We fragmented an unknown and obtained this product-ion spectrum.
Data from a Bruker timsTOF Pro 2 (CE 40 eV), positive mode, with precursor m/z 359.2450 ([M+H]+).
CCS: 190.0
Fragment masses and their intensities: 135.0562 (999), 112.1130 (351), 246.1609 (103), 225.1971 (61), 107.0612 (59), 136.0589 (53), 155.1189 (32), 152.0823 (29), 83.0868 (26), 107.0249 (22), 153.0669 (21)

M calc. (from [M+H]+): 359.2450 - 1.0073 = 358.2377 Da
The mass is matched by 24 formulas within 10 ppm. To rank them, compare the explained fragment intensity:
C20H30N4O2 +2.4 ppm, 97%
C13H27FN10O +6.7 ppm, 96%
C15H31ClN8 +4.8 ppm, 89%
C16H26N10 +9.9 ppm, 36%
Tie-break: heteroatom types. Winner C20H30N4O2 (+2.4 ppm, RDBE 8); runner-up C13H27FN10O needs more element kinds.
Assigned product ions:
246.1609 C14H20N3O+, loss of C6H11NO
225.1971 C13H25N2O+, loss of C7H6N2O
135.0562 C7H7N2O+, loss of C13H24N2O
112.1130 C7H14N+, loss of C13H17N3O2
107.0612 C6H7N2+, loss of C14H24N2O2
The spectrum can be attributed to N-[1-(2-cyclopropyl-1H-imidazole-4-carbonyl)-3,3-dimethylpiperidin-4-yl]-2-(1-methylcyclopropyl)acetamide, C20H30N4O2, CC1(CC(=O)NC2CCN(C(=O)c3c[nH]c(C4CC4)n3)CC2(C)C)CC1.
Stereochemistry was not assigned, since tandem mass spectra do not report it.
